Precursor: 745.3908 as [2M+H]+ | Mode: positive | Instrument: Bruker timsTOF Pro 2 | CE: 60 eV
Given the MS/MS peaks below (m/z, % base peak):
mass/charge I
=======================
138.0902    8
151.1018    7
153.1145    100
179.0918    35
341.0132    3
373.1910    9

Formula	C18H24N6O3
Smiles	COc1ccc(C2OCCC2NC(=O)Nc2cc(C)nnc2N(C)C)cn1
